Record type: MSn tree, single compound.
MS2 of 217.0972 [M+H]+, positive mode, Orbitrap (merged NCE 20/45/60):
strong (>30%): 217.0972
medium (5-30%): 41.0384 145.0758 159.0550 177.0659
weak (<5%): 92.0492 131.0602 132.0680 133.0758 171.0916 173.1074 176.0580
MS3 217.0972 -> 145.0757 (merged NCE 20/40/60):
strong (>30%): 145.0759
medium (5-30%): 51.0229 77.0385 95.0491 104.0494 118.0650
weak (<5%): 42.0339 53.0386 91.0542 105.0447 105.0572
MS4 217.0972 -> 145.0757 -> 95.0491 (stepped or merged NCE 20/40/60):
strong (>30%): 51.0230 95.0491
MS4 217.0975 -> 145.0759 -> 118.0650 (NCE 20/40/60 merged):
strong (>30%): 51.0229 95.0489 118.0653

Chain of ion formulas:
C12H13N2O2+ -(C3H4O2)-> C9H9N2+ -(CHN)-> C8H8N+
Question: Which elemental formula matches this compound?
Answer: C12H12N2O2
Question: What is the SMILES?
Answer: Cc1nc2cc(C(=O)O)ccc2n1C1CC1
